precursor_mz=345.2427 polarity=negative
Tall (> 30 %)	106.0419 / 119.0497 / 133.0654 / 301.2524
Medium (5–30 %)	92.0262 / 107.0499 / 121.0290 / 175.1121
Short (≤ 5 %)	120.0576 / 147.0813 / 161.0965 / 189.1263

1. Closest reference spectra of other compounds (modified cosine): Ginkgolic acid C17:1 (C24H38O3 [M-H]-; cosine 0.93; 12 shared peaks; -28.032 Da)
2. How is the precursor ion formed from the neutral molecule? [M-H]-
3. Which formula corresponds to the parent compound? C22H34O3
4. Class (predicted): Benzene and substituted derivatives / Benzoic acids and derivatives
5. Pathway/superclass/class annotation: Polyketides > Aromatic polyketides > Catechols with side chains
6. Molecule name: Ginkgolic acid
7. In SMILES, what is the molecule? C(=O)(O)c1c(O)cccc1CCCCCCCC=CCCCCCC
8. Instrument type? Orbitrap ID-X
9. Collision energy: NCE 60%
